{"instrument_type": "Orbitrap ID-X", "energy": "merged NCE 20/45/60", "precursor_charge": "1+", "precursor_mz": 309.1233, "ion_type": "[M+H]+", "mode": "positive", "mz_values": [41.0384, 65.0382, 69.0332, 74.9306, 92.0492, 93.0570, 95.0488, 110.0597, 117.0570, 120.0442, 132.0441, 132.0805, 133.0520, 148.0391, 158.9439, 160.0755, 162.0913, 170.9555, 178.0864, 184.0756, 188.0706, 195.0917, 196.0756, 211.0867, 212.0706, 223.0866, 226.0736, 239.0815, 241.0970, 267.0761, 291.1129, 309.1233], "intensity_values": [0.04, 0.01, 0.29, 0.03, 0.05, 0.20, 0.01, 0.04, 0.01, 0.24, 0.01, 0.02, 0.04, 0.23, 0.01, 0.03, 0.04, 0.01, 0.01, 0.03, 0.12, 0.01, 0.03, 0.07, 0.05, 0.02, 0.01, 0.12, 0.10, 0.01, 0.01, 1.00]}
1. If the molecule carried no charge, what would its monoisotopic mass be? 308.1161
2. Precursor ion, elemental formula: C18H17N2O3+
3. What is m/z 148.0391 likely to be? C8H6NO2+
4. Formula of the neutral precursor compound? C18H16N2O3
5. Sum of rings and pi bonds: 12
6. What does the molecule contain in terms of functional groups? amide; lactam; benzene ring
7. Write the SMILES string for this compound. c1c(NC(=O)C2CC2)ccc2c1C(=O)Nc1cc(C)ccc1O2
